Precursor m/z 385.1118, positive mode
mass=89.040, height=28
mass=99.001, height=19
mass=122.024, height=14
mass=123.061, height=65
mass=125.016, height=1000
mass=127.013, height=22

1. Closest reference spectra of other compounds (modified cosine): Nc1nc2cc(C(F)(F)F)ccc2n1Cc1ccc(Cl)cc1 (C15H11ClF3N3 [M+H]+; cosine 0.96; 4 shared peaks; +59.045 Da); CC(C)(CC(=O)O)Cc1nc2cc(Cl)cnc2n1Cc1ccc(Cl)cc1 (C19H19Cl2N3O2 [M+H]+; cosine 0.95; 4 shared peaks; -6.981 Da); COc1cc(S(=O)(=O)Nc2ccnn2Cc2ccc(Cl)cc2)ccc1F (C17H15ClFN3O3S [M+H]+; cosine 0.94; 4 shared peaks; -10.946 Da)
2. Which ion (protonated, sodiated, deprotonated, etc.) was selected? [M+H]+
3. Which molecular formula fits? C21H18ClFN2O2
4. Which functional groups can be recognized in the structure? amide; benzene ring; pyridine; aryl fluoride; aryl chloride
5. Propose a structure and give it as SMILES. Fc1ccc(CNC(=O)c2ccc(=O)n(Cc3ccccc3Cl)c2)cc1C
6. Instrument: Bruker timsTOF Pro 2
7. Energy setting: 40 eV
8. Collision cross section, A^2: 195.2
